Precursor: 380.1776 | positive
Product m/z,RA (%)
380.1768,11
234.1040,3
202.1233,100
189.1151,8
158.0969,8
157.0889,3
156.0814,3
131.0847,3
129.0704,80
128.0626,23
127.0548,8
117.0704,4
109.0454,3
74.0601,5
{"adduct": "[M+H]+", "neutral_mass": "379.1696", "formula": "C22H22FN3O2", "diagnostic_ions": "109.0454 = fluorobenzyl", "groups": "tertiary amine; benzene ring; morpholine; aryl fluoride", "smiles": "o1nc(Cc2cccc(F)c2)nc1CN1CCOC2(CCc3ccccc32)C1", "instrument": "Bruker timsTOF Pro 2", "collision_energy": "20/40/60 eV combined", "ccs": "188.6"}
